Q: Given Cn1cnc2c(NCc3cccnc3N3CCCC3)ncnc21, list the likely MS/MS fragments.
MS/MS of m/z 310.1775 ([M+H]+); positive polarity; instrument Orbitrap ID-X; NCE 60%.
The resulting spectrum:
65.0383 3
92.0492 6 C6H6N+
110.0598 42
119.0601 3 C7H7N2+
132.0806 4 C9H10N+
133.0759 7 C8H9N2+
144.0807 5 C10H10N+
145.0759 3 C9H9N2+
146.0838 19 C9H10N2+
149.1073 7 C9H13N2+
159.0916 9 C10H11N2+
161.1073 100 C10H13N2+
